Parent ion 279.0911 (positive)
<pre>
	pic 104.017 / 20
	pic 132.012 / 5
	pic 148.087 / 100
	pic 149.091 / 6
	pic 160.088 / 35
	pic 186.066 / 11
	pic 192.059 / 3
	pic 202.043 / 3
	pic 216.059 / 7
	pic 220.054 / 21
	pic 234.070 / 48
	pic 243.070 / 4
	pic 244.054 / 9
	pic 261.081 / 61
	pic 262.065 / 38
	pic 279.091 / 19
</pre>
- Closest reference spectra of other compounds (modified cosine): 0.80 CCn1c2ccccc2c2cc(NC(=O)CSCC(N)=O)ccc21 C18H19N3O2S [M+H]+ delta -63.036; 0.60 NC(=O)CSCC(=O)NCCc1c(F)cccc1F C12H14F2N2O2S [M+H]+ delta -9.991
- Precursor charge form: [M+H]+
- From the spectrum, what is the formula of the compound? C12H14N4O2S
- Give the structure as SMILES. Cc1ccc(NC(=O)CSCC(N)=O)c2[nH]ncc12
- Which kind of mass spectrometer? Bruker timsTOF Pro 2
- Energy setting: 20 eV
- CCS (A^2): 223.7
